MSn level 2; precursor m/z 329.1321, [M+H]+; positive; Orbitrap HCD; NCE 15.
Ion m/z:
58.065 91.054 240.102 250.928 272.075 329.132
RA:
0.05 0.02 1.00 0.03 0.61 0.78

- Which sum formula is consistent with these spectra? C18H20N2O2S
- Structural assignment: COc1ccc2nc3ccc(OC)cc3c(SCCCN)c2c1
